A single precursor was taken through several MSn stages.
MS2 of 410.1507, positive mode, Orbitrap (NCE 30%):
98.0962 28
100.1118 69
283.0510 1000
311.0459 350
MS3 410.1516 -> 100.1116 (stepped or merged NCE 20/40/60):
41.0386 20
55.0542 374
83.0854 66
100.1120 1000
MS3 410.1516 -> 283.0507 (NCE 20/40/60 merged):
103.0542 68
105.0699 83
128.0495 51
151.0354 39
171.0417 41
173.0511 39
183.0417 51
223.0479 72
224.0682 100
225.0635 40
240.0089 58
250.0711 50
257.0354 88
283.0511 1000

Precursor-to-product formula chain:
C20H23F3N3OS+ -(C14H9F3N2OS)-> C6H14N+
C20H23F3N3OS+ -(C7H13NO)-> C13H10F3N2S+
{"adduct": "[M+H]+", "formula": "C20H22F3N3OS", "smiles": "CC1CCCN(C(=O)C(C)Sc2nc(-c3ccccc3)cc(C(F)(F)F)n2)C1", "name": "1-(3-methylpiperidin-1-yl)-2-{[4-phenyl-6-(trifluoromethyl)pyrimidin-2-yl]sulfanyl}propan-1-one"}
